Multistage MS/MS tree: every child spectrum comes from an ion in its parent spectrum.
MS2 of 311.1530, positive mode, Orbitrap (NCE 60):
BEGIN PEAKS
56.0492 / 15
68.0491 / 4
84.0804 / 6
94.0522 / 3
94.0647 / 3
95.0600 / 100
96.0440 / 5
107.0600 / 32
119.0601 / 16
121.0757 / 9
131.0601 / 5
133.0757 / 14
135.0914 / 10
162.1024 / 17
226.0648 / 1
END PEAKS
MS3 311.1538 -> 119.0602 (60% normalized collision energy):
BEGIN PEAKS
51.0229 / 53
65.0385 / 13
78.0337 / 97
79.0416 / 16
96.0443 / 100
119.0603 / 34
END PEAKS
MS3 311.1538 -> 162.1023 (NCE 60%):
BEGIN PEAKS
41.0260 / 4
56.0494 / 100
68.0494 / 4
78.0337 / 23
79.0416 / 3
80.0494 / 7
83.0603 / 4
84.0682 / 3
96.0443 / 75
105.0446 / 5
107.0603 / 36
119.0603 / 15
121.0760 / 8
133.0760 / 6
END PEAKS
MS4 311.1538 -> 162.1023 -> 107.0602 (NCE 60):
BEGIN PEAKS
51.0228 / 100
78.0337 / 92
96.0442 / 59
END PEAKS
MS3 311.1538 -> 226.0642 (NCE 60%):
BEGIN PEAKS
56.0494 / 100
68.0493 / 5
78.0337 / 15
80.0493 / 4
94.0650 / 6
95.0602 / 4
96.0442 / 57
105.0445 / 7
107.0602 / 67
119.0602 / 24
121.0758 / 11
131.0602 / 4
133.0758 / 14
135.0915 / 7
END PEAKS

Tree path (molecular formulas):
C14H23N4O2S+ -(C7H16N2O2S)-> C7H7N2+
C14H23N4O2S+ -(C5H11NO2S)-> C9H12N3+ -(C3H5N)-> C6H7N2+
C14H23N4O2S+ -(C5H11N)-> C9H12N3O2S+
Question: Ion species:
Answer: [M+H]+
Question: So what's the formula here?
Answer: C14H22N4O2S
Question: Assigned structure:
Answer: O=S(=O)(N1CCCCC1)N1CCN(c2ccccn2)CC1
